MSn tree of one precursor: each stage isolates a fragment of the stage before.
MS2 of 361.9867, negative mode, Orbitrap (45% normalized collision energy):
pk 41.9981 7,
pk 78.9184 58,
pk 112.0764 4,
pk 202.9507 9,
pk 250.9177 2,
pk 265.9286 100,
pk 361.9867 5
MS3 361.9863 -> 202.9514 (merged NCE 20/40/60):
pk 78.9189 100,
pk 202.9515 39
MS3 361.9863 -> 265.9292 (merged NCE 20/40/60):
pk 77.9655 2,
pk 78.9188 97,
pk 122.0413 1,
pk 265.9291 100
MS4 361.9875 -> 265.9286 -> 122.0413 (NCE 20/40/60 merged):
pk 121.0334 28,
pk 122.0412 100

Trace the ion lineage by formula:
C13H14BrFNO3S- -(C6H8O)-> C7H6BrFNO2S-
1. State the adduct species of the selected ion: [M-H]-
2. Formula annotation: C13H15BrFNO3S
3. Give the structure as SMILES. Cc1cc(S(=O)(=O)NC(=O)C2CC2(C)C)cc(Br)c1F
